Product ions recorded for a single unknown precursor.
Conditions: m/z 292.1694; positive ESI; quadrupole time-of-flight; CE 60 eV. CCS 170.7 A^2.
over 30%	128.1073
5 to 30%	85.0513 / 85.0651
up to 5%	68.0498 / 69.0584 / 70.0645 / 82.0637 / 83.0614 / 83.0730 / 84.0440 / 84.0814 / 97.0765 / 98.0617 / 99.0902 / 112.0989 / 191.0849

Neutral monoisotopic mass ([M+H]+): 292.1694 - 1.0073 = 291.1621 Da
Of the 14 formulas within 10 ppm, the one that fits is C12H25N3O3S (+1.6 ppm, RDBE 2).
Main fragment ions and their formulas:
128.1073 C7H14NO+, loss of C5H12N2O2S
85.0651 C5H9O+, loss of C7H17N3O2S
85.0513 C4H7NO+, loss of C8H19N2O2S
Annotation: CCCCC(=O)NCCN1CCN(S(C)(=O)=O)CC1, C12H25N3O3S
